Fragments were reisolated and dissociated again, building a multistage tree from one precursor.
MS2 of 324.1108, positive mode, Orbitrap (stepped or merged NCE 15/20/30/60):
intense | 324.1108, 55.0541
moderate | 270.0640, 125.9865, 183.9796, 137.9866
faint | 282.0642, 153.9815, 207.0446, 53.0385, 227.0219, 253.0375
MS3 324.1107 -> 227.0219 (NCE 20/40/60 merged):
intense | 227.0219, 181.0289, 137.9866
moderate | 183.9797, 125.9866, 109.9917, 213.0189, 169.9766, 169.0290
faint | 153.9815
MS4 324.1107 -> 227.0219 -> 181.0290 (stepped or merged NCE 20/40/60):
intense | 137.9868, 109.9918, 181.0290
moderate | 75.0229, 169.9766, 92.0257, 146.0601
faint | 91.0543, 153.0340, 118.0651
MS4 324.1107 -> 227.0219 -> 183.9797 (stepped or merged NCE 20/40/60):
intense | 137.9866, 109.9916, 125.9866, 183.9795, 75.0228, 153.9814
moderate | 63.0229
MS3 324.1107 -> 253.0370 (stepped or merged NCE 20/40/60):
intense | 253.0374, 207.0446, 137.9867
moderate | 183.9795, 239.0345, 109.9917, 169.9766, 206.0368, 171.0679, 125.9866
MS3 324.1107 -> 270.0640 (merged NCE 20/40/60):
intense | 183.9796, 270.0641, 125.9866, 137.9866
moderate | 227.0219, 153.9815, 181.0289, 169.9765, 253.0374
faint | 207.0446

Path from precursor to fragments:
C15H19ClN3O3+ -(C6H11N)-> C9H8ClN2O3+ -(NO2)-> C9H8ClNO+
C15H19ClN3O3+ -(C6H11N)-> C9H8ClN2O3+ -(C2H5N)-> C7H3ClNO3+
C15H19ClN3O3+ -(C4H9N)-> C11H10ClN2O3+
C15H19ClN3O3+ -(C4H6)-> C11H13ClN3O3+
Q: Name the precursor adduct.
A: [M+H]+
Q: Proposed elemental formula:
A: C15H18ClN3O3
Q: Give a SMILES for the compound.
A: O=C(c1ccc([N+](=O)[O-])cc1Cl)N1CCN(CC2CC2)CC1
